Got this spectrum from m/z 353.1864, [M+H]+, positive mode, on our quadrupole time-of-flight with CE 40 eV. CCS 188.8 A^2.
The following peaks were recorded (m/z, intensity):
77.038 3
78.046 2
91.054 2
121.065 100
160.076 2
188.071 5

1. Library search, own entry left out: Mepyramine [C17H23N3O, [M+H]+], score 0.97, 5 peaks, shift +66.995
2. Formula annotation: C21H24N2O3
3. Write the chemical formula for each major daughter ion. 188.071 C11H10NO2+; 121.065 C8H9O+
4. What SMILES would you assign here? CCN(Cc1ccc(OC)cc1)C(=O)c1cccc(N2CCCC2=O)c1
